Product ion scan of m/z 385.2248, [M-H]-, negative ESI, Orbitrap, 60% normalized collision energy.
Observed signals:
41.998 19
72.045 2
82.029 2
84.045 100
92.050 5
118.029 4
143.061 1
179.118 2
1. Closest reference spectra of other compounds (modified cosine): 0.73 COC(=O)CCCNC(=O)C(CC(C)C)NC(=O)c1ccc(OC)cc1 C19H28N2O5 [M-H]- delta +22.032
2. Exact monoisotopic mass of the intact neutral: 386.2318
3. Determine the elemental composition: C21H30N4O3
4. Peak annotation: 92.050 C6H6N-, 84.045 C4H6NO-, 41.998 CNO-
5. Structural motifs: amide, lactam, urea, benzene ring, piperidine
6. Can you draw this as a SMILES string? CN(CC1CCN(C(=O)Nc2ccccc2)CC1)C(=O)CCN1CCCC1=O
